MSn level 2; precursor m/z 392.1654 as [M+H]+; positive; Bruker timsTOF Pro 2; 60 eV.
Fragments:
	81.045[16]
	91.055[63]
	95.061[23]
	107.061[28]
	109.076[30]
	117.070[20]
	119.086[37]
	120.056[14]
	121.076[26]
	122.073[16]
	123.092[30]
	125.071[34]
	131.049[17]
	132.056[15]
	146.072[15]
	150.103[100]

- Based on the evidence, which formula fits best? C19H25N3O4S
- What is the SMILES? CCn1cc(C2CN(S(=O)(=O)c3cccc4c3OC(C)(C)C4)CCO2)cn1
